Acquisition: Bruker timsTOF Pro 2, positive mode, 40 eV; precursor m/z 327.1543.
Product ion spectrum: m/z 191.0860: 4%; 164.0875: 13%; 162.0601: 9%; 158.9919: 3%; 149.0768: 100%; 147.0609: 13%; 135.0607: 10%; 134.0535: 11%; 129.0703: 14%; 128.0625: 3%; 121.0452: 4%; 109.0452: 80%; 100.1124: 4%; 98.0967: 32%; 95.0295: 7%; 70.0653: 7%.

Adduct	[M+H]+
Formula	C16H23FN2O2S
Smiles	c1cc(C2CCCN2S(=O)(=O)N2CCCCCC2)ccc1F
